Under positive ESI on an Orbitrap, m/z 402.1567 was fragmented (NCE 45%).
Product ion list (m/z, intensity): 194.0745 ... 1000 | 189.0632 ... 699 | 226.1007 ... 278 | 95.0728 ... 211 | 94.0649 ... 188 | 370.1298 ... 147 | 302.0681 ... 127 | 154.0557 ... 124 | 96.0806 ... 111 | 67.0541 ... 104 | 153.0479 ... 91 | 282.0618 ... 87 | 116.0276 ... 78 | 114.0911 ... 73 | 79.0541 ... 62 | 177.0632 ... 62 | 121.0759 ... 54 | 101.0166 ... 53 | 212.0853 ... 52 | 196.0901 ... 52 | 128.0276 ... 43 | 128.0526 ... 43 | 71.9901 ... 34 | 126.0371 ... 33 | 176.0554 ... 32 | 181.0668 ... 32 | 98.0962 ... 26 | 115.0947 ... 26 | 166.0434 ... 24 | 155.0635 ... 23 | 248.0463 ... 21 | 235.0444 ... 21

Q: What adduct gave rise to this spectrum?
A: [M+H]+
Q: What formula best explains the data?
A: C17H22F3N5OS
Q: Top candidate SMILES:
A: COCc1nsc(N2CCC(CN(C)c3cc(C(F)(F)F)ccn3)CC2)n1
